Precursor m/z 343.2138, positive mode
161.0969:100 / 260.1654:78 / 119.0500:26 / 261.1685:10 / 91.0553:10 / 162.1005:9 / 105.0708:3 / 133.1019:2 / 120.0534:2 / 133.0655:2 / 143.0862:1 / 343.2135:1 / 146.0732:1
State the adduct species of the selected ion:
[M+H]+
What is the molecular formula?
C19H26N4O2
The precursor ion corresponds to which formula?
C19H27N4O2+
Annotate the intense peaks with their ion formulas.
260.1654 C16H22NO2+; 161.0969 C11H13O+; 119.0500 C8H7O+
Groups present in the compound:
methoxy, tertiary amine, benzene ring, pyrrolidine
Report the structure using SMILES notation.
C1(c2nncn2C)CC(OC)CN1Cc1cccc2c1OC(C)(C)C2
Instrument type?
Bruker timsTOF Pro 2
Collision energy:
20/40/60 eV combined
CCS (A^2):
179.4
